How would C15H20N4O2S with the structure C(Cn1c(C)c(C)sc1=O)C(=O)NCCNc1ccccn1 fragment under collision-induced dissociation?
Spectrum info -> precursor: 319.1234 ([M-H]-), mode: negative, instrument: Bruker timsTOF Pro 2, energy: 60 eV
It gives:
over 30% | 128.017 [C5H6NOS-]; 93.045 [C5H5N2-]
5 to 30% | 85.010; 69.990; 91.032; 107.060 [C6H7N2-]
CCS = 171.2
